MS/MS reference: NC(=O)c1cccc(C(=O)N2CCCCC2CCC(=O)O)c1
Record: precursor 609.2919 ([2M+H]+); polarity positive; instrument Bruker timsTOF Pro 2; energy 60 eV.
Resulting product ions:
120.0464 7 C7H6NO+
140.1078 5 C8H14NO+
148.0401 100 C8H6NO2+
149.0229 4
166.0501 6
288.1264 6
CCS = 228.3
